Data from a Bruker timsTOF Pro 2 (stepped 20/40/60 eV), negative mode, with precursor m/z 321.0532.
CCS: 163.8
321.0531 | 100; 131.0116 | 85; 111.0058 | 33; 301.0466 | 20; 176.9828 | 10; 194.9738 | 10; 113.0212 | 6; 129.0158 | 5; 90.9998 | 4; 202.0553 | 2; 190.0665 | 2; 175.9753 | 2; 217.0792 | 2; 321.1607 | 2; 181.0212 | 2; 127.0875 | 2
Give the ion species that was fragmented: [M-H]-. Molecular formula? C12H13F3N2O3S. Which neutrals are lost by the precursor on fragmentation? FH (hydrogen fluoride) to 301.0466. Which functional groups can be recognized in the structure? lactam; sulfonamide; benzene ring; aryl fluoride. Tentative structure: CC1(C)CNC(=O)C1NS(=O)(=O)c1ccc(F)c(F)c1F.
